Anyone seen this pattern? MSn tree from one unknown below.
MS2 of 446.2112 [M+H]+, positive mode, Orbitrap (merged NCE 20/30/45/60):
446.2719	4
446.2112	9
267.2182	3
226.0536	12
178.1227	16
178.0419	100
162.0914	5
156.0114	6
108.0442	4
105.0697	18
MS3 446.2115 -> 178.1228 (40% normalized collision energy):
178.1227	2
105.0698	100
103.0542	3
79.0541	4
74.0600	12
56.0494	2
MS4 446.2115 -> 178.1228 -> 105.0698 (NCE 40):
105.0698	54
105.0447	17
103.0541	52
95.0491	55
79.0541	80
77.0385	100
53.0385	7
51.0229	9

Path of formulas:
C23H32N3O4S+ -(C12H16N2O3S)-> C11H16NO+ -(C3H7NO)-> C8H9+
{"formula": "C23H31N3O4S", "smiles": "CC(C)C(=O)Nc1ccc(S(=O)(=O)NCCCN2CCOC(c3ccccc3)C2)cc1"}
